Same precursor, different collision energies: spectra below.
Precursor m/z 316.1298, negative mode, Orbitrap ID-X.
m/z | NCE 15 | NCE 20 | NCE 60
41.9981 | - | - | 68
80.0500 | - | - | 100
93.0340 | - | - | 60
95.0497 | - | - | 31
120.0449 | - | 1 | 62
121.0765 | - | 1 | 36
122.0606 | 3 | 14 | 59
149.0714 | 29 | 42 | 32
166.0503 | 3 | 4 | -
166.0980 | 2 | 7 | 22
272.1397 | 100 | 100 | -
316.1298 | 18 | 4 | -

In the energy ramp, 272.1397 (C15H18N3O2-) starts as the base peak and 80.0500 (C5H6N-) ends as it.
Question: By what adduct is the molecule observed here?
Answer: [M-H]-
Question: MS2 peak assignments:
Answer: 272.1397 C15H18N3O2-, 166.0980 C8H12N3O-, 149.0714 C8H9N2O-, 122.0606 C7H8NO-, 121.0765 C7H9N2-, 120.0449 C7H6NO-, 95.0497 C6H7O-, 93.0340 C6H5O-
Question: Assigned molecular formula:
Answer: C16H19N3O4
Question: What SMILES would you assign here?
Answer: Cc1nn(C)cc1CCC(=O)N1CCc2occc2C1C(=O)O
